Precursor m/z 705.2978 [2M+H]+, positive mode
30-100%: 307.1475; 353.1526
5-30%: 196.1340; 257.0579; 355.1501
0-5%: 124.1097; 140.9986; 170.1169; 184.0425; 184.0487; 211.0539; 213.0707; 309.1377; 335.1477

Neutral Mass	352.1457
Formula	C17H24N2O4S
Fragments	353.1526 C17H25N2O4S+, 307.1475 C16H23N2O2S+, 257.0579 C10H13N2O4S+, 211.0539 C9H11N2O2S+, 196.1340 C11H18NO2+, 184.0425 C8H10NO2S+
Smiles	O=C(O)C1CC2CCCCC2N1CCNS(=O)(=O)c1ccccc1
Instrument	Bruker timsTOF Pro 2
Collision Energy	60 eV
Ccs	251.4
